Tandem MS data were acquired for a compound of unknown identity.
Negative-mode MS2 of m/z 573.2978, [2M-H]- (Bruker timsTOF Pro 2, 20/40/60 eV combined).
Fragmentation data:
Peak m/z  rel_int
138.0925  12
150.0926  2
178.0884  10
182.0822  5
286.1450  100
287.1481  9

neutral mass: 287.1521
precursor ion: C34H41N2O6-
formula: C17H21NO3
groups: carboxylic acid; amide; benzene ring
smiles: O=C(O)CN(CCc1ccccc1)C(=O)C1CC=CCC1
